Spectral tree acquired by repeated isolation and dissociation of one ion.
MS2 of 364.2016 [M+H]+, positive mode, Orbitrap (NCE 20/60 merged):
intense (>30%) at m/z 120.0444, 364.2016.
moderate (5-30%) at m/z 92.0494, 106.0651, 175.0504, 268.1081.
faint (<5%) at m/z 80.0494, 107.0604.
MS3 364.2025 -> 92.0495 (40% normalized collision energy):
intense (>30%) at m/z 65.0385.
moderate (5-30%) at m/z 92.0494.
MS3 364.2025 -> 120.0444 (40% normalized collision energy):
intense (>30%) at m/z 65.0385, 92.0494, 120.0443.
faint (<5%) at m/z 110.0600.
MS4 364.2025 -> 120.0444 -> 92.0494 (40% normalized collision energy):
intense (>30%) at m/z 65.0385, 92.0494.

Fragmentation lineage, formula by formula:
C22H26N3O2+ -(C16H20N2O2)-> C6H6N+
C22H26N3O2+ -(C15H20N2O)-> C7H6NO+ -(CO)-> C6H6N+
Based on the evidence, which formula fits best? C22H25N3O2
State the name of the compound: 4-(CYCLOHEXYLMETHYL)-1-PHENYL-3-(PYRIDIN-3-YL)PIPERAZINE-2,5-DIONE
SMILES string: O=C1C(c2cccnc2)N(CC2CCCCC2)C(=O)CN1c1ccccc1
